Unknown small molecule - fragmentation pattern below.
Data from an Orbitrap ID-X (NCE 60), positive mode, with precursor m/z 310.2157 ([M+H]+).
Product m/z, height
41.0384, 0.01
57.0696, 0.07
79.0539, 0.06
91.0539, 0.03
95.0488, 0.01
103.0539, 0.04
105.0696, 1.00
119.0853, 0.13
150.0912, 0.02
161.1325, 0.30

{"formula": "C21H27NO", "smiles": "CC(C)Cc1ccc(C(C)C(=O)NC(C)c2ccccc2)cc1"}
